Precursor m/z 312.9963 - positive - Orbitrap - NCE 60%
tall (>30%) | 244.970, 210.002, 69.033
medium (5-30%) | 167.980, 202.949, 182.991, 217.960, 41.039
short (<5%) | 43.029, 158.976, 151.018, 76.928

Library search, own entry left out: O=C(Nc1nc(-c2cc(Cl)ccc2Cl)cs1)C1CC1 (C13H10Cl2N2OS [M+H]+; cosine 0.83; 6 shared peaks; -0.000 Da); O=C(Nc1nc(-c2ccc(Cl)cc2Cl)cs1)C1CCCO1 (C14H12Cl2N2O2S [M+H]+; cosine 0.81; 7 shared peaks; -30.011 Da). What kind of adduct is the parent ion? [M+H]+. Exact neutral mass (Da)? 311.9891. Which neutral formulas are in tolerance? C14H7F3OS2 (-0.1 ppm), C13H10Cl2N2OS (-0.2 ppm), C7H7F2N4O4PS (-1.1 ppm), C9ClF3N8 (+1.2 ppm); 43 CHNOPSFCl formulas within 5 ppm. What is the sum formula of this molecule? C13H10Cl2N2OS. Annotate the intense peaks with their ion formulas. 244.970 C9H7Cl2N2S+; 69.033 C4H5O+; 41.039 C3H5+. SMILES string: O=C(Nc1nc(-c2ccc(Cl)c(Cl)c2)cs1)C1CC1.
